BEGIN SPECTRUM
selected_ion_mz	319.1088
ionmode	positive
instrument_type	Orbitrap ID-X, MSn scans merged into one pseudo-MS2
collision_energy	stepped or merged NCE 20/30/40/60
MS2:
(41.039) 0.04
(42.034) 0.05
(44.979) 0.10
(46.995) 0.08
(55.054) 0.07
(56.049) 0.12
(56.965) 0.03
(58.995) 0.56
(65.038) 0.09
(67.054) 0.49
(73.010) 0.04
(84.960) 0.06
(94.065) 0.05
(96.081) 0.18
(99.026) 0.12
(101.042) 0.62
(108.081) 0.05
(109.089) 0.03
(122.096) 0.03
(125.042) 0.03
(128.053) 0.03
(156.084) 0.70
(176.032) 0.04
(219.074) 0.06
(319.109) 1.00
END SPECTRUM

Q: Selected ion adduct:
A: [M+H]+
Q: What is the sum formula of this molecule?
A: C14H17F3N2OS
Q: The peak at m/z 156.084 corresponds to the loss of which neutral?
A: C6H4F3NO
Q: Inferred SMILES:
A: FC(F)(F)c1cc(OC2CN(C3CCSCC3)C2)ccn1
